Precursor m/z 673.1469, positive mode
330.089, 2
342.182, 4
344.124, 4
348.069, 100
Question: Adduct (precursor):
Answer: [2M+Na]+
Question: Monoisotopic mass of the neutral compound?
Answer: 325.0773
Question: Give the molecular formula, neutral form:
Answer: C18H15NO3S
Question: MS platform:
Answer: Bruker timsTOF Pro 2
Question: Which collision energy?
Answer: 40 eV
Question: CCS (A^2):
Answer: 252.9
